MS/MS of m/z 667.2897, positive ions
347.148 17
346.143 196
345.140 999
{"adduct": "[2M+Na]+", "formula": "C14H21F3N2O3", "instrument": "Bruker timsTOF Pro 2", "collision_energy": "20 eV", "ccs": "233.0"}
